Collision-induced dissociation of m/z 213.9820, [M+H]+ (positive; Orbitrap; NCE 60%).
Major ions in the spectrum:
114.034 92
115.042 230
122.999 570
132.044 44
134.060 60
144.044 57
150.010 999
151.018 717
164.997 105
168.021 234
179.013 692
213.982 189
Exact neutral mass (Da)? 212.9748
Losses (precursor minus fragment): Cl (a chlorine radical) to 179.013
Chemical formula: C9H5Cl2NO
Which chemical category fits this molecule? Quinolines and derivatives / Haloquinolines
Best-matching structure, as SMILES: Oc1c(Cl)cc(Cl)c2cccnc12
Name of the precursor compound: chloroxine
